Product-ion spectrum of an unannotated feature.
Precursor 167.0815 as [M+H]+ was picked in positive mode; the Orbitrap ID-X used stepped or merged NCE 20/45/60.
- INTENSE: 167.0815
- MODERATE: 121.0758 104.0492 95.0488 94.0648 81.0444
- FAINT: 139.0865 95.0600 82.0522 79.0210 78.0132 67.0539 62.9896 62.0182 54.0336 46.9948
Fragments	121.0758 C7H9N2+; 104.0492 C7H6N+; 95.0600 C5H7N2+; 94.0648 C6H8N+; 81.0444 C4H5N2+; 67.0539 C5H7+
Formula	C8H10N2O2
Rdbe	5
Groups	carboxylic acid, imidazole
Smiles	O=C(O)C1CCn2cncc2C1
